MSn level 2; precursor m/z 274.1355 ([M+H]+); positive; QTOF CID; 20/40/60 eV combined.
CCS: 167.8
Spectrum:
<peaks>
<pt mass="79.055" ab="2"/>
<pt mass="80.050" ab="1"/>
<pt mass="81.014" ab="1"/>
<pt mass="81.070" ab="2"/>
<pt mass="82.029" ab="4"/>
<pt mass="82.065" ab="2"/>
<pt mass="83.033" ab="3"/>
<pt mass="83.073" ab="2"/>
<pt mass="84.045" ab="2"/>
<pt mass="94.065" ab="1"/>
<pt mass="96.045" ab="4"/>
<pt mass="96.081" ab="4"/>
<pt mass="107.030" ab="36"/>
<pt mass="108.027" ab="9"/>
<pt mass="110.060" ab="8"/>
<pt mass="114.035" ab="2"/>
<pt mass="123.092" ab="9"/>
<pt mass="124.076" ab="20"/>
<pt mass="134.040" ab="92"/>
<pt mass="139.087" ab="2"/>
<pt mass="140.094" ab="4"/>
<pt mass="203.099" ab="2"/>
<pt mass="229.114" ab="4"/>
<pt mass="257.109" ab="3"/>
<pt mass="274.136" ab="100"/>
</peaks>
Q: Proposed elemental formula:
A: C15H16FN3O
Q: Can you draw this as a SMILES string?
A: N#Cc1ccc(CN2CCCC3C(=O)NCC32)cc1F
